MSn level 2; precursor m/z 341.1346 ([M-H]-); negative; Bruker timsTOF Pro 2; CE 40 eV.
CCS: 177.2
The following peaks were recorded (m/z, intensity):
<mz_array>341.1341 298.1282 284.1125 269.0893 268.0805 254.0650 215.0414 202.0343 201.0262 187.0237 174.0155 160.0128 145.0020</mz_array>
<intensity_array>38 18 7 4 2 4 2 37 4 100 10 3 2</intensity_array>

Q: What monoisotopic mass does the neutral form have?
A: 342.1416
Q: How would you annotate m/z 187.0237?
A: C6H2F3N4-
Q: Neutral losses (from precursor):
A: CHNO (isocyanic acid) to 298.1282
Q: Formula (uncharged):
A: C14H17F3N6O
Q: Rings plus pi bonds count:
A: 8
Q: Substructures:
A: lactam, aniline nitrogen, pyrimidine, trifluoromethyl
Q: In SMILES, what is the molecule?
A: CCC1(CC)CNC(=O)C1Nc1cc(C(F)(F)F)nc2ncnn12
Q: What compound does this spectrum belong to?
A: 4,4-diethyl-3-{[5-(trifluoromethyl)-[1,2,4]triazolo[1,5-a]pyrimidin-7-yl]amino}pyrrolidin-2-one
